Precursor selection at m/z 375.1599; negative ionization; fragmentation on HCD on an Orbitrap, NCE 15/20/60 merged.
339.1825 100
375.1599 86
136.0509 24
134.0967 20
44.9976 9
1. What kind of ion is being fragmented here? [M+Cl]-
2. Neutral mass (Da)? 340.1899
3. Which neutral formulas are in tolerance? C19H24N4O2 (+1.7 ppm), C15H29FO7 (+2.3 ppm), C17H29N2O3P (-3.2 ppm), C15H32O6S (-4.3 ppm); 18 CHNOPSFCl formulas within 5 ppm
4. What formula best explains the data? C19H24N4O2
5. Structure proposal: CC(C)c1cccc(NC(=O)C2CCCN(c3cn[nH]c(=O)c3)C2)c1
6. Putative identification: 1-(6-OXO-1,6-DIHYDROPYRIDAZIN-4-YL)-N-[3-(PROPAN-2-YL)PHENYL]PIPERIDINE-3-CARBOXAMIDE
